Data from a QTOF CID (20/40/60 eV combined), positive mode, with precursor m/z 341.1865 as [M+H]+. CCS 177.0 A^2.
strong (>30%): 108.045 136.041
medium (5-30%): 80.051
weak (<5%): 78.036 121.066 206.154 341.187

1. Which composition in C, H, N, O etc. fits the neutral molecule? C20H24N2O3
2. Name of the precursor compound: 1-{2-[2-(4-methoxyphenyl)azepan-1-yl]-2-oxoethyl}-1,2-dihydropyridin-2-one
3. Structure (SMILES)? COc1ccc(C2CCCCCN2C(=O)Cn2ccccc2=O)cc1
